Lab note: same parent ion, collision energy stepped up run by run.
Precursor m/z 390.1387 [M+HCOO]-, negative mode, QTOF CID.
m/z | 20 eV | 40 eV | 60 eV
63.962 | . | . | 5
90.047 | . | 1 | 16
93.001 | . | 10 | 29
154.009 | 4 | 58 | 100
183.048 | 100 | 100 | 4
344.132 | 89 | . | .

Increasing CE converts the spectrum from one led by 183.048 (C9H11O2S-) to one led by 154.009 (C7H6O2S-).
Q: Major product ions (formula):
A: 344.132 C19H22NO3S-, 183.048 C9H11O2S-, 154.009 C7H6O2S-, 93.001 C2H5O2S-, 90.047 C7H6-
Q: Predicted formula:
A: C19H23NO3S
Q: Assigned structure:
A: CCc1ccc(CNC(=O)Cc2cccc(S(=O)(=O)CC)c2)cc1
Q: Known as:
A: 2-[3-(ethanesulfonyl)phenyl]-N-[(4-ethylphenyl)methyl]acetamide
